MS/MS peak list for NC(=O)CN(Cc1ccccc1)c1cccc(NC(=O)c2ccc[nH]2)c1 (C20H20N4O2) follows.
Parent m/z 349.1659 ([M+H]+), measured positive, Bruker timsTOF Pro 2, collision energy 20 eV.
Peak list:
s [30-100%]: 304.1451 [C19H18N3O+]. m [5-30%]: 349.1666 [C20H21N4O2+] 256.1451 [C15H18N3O+] 237.1031 [C15H13N2O+] 211.1237 [C14H15N2+] 158.0974 91.0543 [C7H7+]. w [0-5%]: 332.1408 [C20H18N3O2+] 282.1250 [C16H16N3O2+] 166.0986 [C8H12N3O+].
CCS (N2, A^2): 188.1
